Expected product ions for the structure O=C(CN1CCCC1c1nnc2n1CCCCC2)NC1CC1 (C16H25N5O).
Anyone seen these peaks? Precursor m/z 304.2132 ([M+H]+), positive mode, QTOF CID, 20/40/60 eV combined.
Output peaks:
[70.065, 5] [C4H8N+]
[82.065, 29] [C5H8N+]
[84.081, 7] [C5H10N+]
[138.103, 8] [C7H12N3+]
[167.118, 100] [C9H15N2O+]
[219.161, 3] [C12H19N4+]
[304.214, 9] [C16H26N5O+]
CCS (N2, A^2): 174.6
